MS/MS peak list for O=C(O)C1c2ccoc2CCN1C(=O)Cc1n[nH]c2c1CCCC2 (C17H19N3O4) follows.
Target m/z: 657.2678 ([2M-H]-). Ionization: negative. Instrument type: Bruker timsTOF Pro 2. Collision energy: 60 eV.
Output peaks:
107.0637(7),
135.0930(74) <C8H11N2->,
161.0729(26) <C9H9N2O->,
166.0531(10),
284.1416(100) <C16H18N3O2->
